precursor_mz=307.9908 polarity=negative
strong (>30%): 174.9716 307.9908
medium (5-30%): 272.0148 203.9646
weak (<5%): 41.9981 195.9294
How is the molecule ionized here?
[M-H]-
Formula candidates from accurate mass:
C7H11ClF3N3OS2 (-1.1 ppm), C9H12Cl2F3NOS (+3.9 ppm), C11H13Cl2NO3S (-4.0 ppm), C9H7Cl2F2N5O (-4.8 ppm); 37 CHNOPSFCl formulas within 5 ppm
Composition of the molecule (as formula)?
C11H13Cl2NO3S
Elemental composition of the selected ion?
C11H12Cl2NO3S-
Annotated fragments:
272.0148 C11H11ClNO3S-; 41.9981 CNO-
Index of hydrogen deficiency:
5
Suggested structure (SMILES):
Cc1ccc(Cl)c(S(=O)(=O)NC(=O)C(C)C)c1Cl
Instrument:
Orbitrap ID-X
Collision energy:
stepped or merged NCE 15/20/60
